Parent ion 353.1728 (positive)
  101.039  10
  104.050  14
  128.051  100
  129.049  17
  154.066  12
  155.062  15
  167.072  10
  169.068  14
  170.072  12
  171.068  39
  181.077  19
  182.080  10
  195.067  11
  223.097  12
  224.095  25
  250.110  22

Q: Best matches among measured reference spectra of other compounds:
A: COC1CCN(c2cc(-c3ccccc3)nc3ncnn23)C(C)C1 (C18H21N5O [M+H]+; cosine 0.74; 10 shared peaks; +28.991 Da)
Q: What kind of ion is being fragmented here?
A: [M+H]+
Q: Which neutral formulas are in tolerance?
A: C17H33ClOS2 (-1.7 ppm), C18H20N6O2 (+2.1 ppm), C13H20F4N6O (+5.8 ppm); 58 CHNOPSFCl formulas within 10 ppm
Q: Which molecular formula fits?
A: C18H20N6O2
Q: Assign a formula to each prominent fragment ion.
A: 250.110 C14H12N5+, 224.095 C12H10N5+, 223.097 C13H11N4+, 195.067 C11H7N4+
Q: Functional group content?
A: carbamate, benzene ring, pyrimidine
Q: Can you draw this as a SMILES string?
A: CC(C)NC(=O)OC1CN(c2cc(-c3ccccc3)nc3ncnn23)C1
Q: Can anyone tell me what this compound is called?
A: 1-{5-phenyl-[1,2,4]triazolo[1,5-a]pyrimidin-7-yl}azetidin-3-yl N-(propan-2-yl)carbamate
Q: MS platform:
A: Bruker timsTOF Pro 2
Q: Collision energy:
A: 60 eV
Q: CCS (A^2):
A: 190.8
